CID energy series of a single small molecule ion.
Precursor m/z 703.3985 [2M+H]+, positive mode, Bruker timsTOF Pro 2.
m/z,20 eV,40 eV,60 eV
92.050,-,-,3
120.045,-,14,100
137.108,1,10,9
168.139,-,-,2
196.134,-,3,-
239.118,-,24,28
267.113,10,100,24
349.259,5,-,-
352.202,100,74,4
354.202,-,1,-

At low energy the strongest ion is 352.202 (C21H26N3O2+), but at high energy 120.045 (C7H6NO+) outgrows it.
{"fragments": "352.202 C21H26N3O2+, 267.113 C16H15N2O2+, 239.118 C15H15N2O+, 120.045 C7H6NO+", "formula": "C21H25N3O2", "smiles": "Cc1ccc(N(CC(=O)N2CCCCC2)C(=O)c2ccc(C)nc2)cc1"}
